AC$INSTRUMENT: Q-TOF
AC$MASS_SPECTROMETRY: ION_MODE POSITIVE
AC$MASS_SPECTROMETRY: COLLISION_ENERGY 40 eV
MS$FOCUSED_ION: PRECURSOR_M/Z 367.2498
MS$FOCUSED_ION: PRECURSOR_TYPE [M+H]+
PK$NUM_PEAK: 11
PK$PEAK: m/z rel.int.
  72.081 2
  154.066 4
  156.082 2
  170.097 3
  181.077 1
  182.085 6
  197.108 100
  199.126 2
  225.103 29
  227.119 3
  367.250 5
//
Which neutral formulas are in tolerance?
C22H30N4O (+1.5 ppm), C20H35N2O2P (-3.0 ppm), C12H31FN10S (-3.5 ppm), C19H36F2O2S (+5.8 ppm), C15H35N4O4P (+8.0 ppm); 27 CHNOPSFCl formulas within 10 ppm
Top-ranked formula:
C22H30N4O
Write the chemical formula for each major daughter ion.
227.119 C14H15N2O+, 225.103 C14H13N2O+, 197.108 C13H13N2+, 182.085 C12H10N2+, 154.066 C11H8N+
Structure, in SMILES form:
C(C1CCN(C(=O)c2cncc(-c3ccc(N(C)C)cc3)c2)C1)N(C)CC
Which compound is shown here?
4-[5-(3-{[ethyl(methyl)amino]methyl}pyrrolidine-1-carbonyl)pyridin-3-yl]-N,N-dimethylaniline
